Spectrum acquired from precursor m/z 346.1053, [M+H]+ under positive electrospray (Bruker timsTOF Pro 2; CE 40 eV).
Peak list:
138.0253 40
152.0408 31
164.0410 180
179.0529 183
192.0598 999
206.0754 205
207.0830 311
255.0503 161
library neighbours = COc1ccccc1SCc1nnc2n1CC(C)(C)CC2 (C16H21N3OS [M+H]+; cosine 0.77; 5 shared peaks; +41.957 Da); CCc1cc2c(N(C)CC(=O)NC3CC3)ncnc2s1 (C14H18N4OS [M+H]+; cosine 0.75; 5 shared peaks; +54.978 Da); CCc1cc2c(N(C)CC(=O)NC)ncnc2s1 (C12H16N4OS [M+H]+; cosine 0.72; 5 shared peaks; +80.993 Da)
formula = C17H19N3OS2
smiles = Cc1nc(NCCS(=O)Cc2ccccc2)c2c(C)csc2n1
